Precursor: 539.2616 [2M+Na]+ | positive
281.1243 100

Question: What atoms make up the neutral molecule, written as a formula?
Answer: C15H18N2O2
Question: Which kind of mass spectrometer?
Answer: Bruker timsTOF Pro 2
Question: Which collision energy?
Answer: 20 eV
Question: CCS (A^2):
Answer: 242.9
